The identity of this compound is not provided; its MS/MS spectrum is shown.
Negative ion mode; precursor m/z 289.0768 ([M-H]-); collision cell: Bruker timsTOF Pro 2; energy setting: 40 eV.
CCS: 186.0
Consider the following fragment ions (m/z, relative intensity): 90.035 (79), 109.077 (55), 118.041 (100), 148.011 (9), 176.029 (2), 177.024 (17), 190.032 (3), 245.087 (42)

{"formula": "C13H14N4O2S", "smiles": "O=C(O)C1CCCN(c2nnc(-c3ccccn3)s2)C1"}
